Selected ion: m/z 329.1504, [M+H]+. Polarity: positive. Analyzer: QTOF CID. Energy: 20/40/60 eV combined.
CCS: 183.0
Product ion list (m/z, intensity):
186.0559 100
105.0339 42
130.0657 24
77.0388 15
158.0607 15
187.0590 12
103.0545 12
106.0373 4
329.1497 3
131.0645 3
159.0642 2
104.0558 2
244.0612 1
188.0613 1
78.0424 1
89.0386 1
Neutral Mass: 328.1423
Precursor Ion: C18H21N2O4+
Fragments: 186.0559 C11H8NO2+, 158.0607 C10H8NO+, 130.0657 C9H8N+, 77.0388 C6H5+
Formula: C18H20N2O4
Rdbe: 10
Groups: ester; amide; benzene ring
Name: (cyclopentylcarbamoyl)methyl 2-methyl-5-phenyl-1,3-oxazole-4-carboxylate
Smiles: C(=O)(OCC(=O)NC1CCCC1)c1nc(C)oc1-c1ccccc1
